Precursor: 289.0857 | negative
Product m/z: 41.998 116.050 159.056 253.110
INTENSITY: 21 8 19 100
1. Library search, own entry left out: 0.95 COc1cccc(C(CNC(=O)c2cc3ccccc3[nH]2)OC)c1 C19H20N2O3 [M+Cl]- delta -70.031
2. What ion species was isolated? [M+Cl]-
3. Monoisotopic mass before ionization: 254.1168
4. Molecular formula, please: C14H14N4O
5. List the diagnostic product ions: 41.998 = cyanate
6. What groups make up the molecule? amide; benzene ring; indole; pyrazole
7. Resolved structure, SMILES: Cc1cc(CNC(=O)c2cc3ccccc3[nH]2)n[nH]1
8. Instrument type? Orbitrap ID-X
9. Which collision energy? stepped or merged NCE 15/20/60
